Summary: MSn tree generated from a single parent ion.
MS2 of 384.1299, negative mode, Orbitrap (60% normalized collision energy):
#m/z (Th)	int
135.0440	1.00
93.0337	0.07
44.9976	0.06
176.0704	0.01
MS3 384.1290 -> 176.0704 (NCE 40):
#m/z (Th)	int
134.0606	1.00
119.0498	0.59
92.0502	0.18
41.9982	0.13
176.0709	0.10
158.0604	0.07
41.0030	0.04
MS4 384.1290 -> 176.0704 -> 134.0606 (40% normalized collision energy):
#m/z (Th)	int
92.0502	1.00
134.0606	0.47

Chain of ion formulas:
C17H22NO9- -(C7H12O7)-> C10H10NO2- -(C2H2O)-> C8H8NO-
1. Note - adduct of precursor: [M+HCOO]-
2. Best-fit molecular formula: C16H21NO7
3. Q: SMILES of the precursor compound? CC(=O)NC1C(Oc2ccc(C(C)=O)cc2)OC(CO)C(O)C1O
